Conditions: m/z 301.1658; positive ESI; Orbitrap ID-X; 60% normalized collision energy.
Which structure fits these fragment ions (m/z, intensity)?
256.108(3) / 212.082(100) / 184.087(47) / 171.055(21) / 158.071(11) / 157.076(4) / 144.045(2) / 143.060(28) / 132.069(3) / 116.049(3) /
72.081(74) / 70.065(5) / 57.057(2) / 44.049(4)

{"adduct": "[M+H]+", "formula": "C16H20N4O2", "precursor_ion": "C16H21N4O2+", "fragments": "256.108 C14H14N3O2+, 212.082 C12H10N3O+, 184.087 C11H10N3+, 72.081 C4H10N+, 70.065 C4H8N+, 44.049 C2H6N+", "smiles": "Cc1nn2c3ccccc3n(C)c2c1C(=O)OCCN(C)C", "name": "2-(dimethylamino)ethyl 2,4-dimethyl-4H-pyrazolo[1,5-a]benzimidazole-3-carboxylate"}
